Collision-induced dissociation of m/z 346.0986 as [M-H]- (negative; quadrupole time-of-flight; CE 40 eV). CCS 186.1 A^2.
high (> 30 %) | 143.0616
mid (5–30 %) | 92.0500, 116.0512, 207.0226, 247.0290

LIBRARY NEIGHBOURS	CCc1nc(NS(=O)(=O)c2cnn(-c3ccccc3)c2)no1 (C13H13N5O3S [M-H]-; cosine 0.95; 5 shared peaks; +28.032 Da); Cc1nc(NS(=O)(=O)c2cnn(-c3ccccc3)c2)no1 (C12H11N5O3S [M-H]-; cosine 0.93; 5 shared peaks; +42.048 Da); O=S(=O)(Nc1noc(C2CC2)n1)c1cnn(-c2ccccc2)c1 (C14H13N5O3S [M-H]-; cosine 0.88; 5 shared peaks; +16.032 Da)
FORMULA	C15H17N5O3S
SMILES	CC(C)(C)c1nc(NS(=O)(=O)c2cnn(-c3ccccc3)c2)no1
NAME	N-(5-tert-butyl-1,2,4-oxadiazol-3-yl)-1-phenyl-1H-pyrazole-4-sulfonamide
